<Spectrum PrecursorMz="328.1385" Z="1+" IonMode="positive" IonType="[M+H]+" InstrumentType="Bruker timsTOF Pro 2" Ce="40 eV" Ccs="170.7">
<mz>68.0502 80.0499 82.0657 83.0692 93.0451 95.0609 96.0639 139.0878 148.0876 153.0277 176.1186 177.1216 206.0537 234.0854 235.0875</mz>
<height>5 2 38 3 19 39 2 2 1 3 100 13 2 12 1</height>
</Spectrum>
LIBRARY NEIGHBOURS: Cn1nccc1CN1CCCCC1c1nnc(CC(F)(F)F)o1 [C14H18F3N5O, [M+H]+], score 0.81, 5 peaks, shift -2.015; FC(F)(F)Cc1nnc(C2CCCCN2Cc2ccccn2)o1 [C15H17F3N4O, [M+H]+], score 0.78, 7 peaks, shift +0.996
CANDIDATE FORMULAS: C14H16F3N5O (+1.6 ppm), C11H26ClN5S2 (-1.8 ppm), C13H26FNO3S2 (-7.9 ppm), C13H24Cl2FN3O (+9.7 ppm); 41 CHNOPSFCl formulas within 10 ppm
FORMULA: C14H16F3N5O
FRAGMENTS: 176.1186 C10H14N3+; 95.0609 C5H7N2+; 82.0657 C5H8N+
SMILES: FC(F)(F)Cc1nnc(C2CCCCN2Cc2cncnc2)o1
